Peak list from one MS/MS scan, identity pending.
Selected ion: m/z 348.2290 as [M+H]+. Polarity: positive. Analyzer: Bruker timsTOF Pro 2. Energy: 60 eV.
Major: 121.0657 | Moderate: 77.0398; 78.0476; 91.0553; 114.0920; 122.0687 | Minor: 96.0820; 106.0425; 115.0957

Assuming [M+H]+, what neutral mass results? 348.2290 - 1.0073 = 347.2217 Da.
The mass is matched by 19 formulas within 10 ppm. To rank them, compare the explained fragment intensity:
C16H30FN3O4 -0.9 ppm, 99%
C19H29N3O3 +2.4 ppm, 99%
C13H30N7O2P +5.4 ppm, 99%
C12H26FN9O2 +6.8 ppm, 99%
C24H29NO -9.2 ppm, 96%
Result: C19H29N3O3 (+2.4 ppm, RDBE 7). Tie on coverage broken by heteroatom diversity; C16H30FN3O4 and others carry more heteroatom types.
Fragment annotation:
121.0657 C8H9O+, loss of C11H21N3O2; methoxybenzyl
114.0920 C6H12NO+, loss of C13H18N2O2
91.0553 C7H7+, loss of C12H23N3O3; benzyl/tropylium
78.0476 C6H6+, loss of C13H24N3O3
77.0398 C6H5+, loss of C13H25N3O3; phenyl
Putative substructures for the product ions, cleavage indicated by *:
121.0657 *Cc1ccc(OC)cc1
114.0920 *CN1CCC(O)CC1
91.0553 *Cc1ccc(*)cc1
78.0476 *c1ccc(*)cc1
Answer: C19H29N3O3, COc1ccc(CN2CCN(C(=O)CN3CCC(O)CC3)CC2)cc1
